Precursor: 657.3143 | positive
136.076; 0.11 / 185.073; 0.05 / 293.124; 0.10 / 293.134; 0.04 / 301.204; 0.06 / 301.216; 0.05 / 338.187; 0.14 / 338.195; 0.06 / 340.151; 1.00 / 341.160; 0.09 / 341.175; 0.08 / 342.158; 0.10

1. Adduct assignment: [2M+Na]+
2. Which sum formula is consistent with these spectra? C18H23NO4
3. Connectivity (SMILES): O=C(O)CN(C(=O)c1ccc2c(c1)CCCC2)C1CCOCC1
4. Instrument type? Bruker timsTOF Pro 2
5. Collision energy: 40 eV
6. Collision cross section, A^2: 265.2
